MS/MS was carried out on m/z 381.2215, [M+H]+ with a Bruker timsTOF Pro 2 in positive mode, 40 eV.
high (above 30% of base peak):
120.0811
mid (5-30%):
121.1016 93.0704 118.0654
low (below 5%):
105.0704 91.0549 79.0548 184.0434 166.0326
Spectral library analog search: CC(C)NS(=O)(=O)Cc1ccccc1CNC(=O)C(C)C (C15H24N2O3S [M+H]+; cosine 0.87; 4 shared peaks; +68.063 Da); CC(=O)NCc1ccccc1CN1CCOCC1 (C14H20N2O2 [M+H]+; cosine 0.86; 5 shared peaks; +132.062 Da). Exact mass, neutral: 380.2134. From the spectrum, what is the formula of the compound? C20H32N2O3S. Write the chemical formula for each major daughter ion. 121.1016 C9H13+, 120.0811 C8H10N+, 118.0654 C8H8N+, 105.0704 C8H9+, 93.0704 C7H9+. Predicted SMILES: CC(C)NS(=O)(=O)Cc1ccccc1CNC(=O)CCC1CCCCC1.
